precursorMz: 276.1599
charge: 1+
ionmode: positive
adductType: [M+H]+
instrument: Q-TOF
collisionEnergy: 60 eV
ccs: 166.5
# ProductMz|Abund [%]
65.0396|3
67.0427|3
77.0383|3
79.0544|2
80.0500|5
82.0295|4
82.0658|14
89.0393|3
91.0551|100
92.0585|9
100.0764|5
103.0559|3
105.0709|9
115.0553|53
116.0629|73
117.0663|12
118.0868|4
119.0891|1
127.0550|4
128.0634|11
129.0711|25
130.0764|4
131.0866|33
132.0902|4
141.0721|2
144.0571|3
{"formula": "C16H21NO3", "groups": "amide, alcohol, benzene ring, pyrrolidine", "smiles": "Cc1ccc(C=CCC(=O)N2CC(O)CC2CO)cc1"}
